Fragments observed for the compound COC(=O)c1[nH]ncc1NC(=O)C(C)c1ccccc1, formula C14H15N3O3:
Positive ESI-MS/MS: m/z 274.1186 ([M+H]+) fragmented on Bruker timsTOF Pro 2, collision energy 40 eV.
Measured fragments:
+++ 30-100%: m/z 105.070 / 110.035
++ 5-30%: m/z 77.040 / 79.055 / 103.054
+ 0-5%: m/z 136.013 / 142.062
